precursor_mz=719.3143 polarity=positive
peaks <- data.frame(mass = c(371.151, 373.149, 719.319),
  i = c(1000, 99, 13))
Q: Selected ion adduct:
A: [2M+Na]+
Q: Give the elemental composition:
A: C17H24N4O2S
Q: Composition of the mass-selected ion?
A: C34H48N8NaO4S2+
Q: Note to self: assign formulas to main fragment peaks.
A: 371.151 C17H24N4NaO2S+
Q: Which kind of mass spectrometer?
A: Bruker timsTOF Pro 2
Q: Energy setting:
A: 20 eV
Q: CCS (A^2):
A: 288.4
